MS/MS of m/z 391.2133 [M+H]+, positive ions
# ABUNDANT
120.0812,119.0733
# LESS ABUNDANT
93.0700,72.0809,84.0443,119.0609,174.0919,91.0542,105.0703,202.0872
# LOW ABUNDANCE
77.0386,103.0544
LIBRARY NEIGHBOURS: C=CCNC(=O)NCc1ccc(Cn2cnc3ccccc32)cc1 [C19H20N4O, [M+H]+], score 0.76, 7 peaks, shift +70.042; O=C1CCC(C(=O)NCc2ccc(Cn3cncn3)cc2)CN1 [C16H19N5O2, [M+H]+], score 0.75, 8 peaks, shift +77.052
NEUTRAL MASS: 390.2056
CANDIDATE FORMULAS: C23H26N4O2 (+1.1 ppm), C11H29F2N8O3P (-2.1 ppm), C13H24F2N10O2 (+2.2 ppm), C22H31ClN2O2 (-3.5 ppm), C11H32FN8O2PS (-7.8 ppm); 76 CHNOPSFCl formulas within 10 ppm
FORMULA: C23H26N4O2
PRECURSOR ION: C23H27N4O2+
FRAGMENTS: 120.0812 C8H10N+, 119.0733 C8H9N+, 93.0700 C7H9+
GROUPS: amide; lactam; benzene ring; imidazole
SMILES: CC(C)N1CC(C(=O)NCc2ccc(Cn3cnc4ccccc43)cc2)CC1=O
INSTRUMENT: Bruker timsTOF Pro 2
COLLISION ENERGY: 60 eV
CCS: 190.2
